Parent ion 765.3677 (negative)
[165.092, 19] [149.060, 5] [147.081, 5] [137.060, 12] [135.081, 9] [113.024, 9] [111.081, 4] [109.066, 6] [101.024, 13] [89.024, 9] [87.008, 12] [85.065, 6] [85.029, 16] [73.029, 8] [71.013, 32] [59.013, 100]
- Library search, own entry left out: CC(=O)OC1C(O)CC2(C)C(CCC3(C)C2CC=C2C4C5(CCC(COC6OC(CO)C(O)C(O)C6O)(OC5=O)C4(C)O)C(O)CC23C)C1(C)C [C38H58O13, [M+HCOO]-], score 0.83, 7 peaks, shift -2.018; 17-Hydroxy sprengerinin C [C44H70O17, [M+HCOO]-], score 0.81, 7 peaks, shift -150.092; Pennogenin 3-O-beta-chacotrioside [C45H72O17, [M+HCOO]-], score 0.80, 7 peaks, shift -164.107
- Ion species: [M+HCOO]-
- Monoisotopic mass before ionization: 720.3721
- Identify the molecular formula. C38H56O13
- Class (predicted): Lipids and lipid-like molecules > Steroids and steroid derivatives > Steroidal glycosides
- What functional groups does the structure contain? ester, ketone, alcohol, glycoside, steroid-type tetracycle
- Structure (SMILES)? CC(=O)OC(C)(C)C=CC(=O)C(C)(O)C1C(O)CC2(C)C3CC=C4C(CC(OC5OC(CO)C(O)C(O)C5O)C(=O)C4(C)C)C3(C)C(=O)CC12C
- What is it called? Arvenin I
- Family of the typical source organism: Cucurbitaceae
- Which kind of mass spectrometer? Orbitrap ID-X
- Energy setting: NCE 60
